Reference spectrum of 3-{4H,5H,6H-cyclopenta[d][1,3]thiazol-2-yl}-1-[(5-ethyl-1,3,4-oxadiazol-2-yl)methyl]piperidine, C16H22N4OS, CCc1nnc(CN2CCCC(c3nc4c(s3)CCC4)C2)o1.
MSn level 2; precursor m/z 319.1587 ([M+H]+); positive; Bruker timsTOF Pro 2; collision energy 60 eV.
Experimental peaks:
          m/z  Relative [%]
       96.081           9.2
       97.011           4.3
       99.027          11.8
      138.038          17.5
      152.053         100.0
      163.046           4.9
      164.053           5.0
      176.053           4.4
      178.069          17.9
      205.080           4.7
      206.087           5.5
      221.112           6.4
Ion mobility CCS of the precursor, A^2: 173.8
